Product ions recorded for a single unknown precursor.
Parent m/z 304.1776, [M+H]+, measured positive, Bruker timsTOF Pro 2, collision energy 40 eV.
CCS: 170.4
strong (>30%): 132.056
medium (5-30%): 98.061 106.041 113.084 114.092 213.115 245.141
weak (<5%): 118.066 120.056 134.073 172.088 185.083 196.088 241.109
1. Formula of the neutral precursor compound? C15H21N5O2
2. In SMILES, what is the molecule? CNC(=O)C1(COC)CCCN1Cc1cn2cccnc2n1
3. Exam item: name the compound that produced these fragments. 1-({imidazo[1,2-a]pyrimidin-2-yl}methyl)-2-(methoxymethyl)-N-methylpyrrolidine-2-carboxamide
